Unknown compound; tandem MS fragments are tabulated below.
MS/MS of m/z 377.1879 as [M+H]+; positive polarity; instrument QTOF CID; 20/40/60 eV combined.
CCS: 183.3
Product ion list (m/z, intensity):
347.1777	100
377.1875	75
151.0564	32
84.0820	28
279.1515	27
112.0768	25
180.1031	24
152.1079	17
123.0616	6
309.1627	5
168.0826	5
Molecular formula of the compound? C20H25FN2O4. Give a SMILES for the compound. c12c(CCNC(=O)C3CCCN(C(=O)C4CC4)C3)cc(F)cc1COCO2. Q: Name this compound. 1-cyclopropanecarbonyl-N-[2-(6-fluoro-2,4-dihydro-1,3-benzodioxin-8-yl)ethyl]piperidine-3-carboxamide.
